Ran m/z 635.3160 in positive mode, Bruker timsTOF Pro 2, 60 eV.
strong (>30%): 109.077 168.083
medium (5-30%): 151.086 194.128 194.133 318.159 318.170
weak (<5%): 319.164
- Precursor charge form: [2M+H]+
- Give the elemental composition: C17H20FN3O2
- Interpreted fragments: 194.128 C10H16N3O+, 151.086 C8H11N2O+
- What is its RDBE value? 9
- Detected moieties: amide, benzene ring, pyrazole, aryl fluoride
- Give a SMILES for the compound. Cc1n[nH]c(C)c1CCC(=O)N1CCOc2ccc(F)cc2C1
